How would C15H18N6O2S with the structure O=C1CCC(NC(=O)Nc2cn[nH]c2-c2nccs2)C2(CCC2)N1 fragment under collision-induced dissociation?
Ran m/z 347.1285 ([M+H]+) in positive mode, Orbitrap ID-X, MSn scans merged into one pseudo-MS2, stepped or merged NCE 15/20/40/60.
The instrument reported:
    58.9950, 28
    110.0058, 23
    111.0011, 11
    137.0167, 39
    138.0913, 7 (C8H12NO+)
    155.1179, 6 (C8H15N2O+)
    167.0387, 14 (C6H7N4S+)
    193.0180, 100 (C7H5N4OS+)
